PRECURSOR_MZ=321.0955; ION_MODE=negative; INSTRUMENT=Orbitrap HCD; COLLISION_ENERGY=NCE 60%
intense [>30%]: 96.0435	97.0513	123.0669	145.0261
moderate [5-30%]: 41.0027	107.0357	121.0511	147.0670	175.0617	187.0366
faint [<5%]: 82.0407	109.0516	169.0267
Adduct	[M-H]-
Formula	C15H13F3N4O
Fragments	175.0617 C8H7N4O-; 147.0670 C7H7N4-; 145.0261 C7H4F3-; 97.0513 C3H5N4-; 96.0435 C3H4N4-
Rdbe	10
Smiles	c1c(-c2ccc(CNc3n[nH]c(C)n3)o2)cccc1C(F)(F)F
